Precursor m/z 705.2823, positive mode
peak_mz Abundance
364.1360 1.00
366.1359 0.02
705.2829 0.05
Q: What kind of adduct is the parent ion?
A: [2M+Na]+
Q: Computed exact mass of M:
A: 341.1461
Q: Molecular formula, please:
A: C17H24FNO3S
Q: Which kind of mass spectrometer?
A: Bruker timsTOF Pro 2
Q: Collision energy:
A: 20 eV
Q: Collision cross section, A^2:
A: 260.2
